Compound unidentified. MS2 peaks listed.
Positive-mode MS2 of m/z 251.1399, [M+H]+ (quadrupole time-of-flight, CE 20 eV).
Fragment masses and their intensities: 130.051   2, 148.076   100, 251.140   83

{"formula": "C13H18N2O3", "smiles": "CN(C)c1ccc(C(=O)N2CC(O)(CO)C2)cc1"}
